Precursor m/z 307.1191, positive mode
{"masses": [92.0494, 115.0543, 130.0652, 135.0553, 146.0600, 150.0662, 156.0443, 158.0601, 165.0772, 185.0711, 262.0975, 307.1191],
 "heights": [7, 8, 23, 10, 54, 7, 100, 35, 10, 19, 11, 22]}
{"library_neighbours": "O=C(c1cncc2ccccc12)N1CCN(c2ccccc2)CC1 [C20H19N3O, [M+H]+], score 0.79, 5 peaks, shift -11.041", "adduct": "[M+H]+", "candidate_formulas": "C17H14N4O2 (+0.5 ppm), C10H19F4N2O2P (-0.7 ppm), C10H20F2O8 (-2.6 ppm); 24 CHNOPSFCl formulas within 5 ppm", "formula": "C17H14N4O2", "precursor_ion": "C17H15N4O2+", "smiles": "O=C(c1cncc2ccccc12)N1CCc2c(nc[nH]c2=O)C1", "instrument": "Orbitrap ID-X", "collision_energy": "NCE 45"}
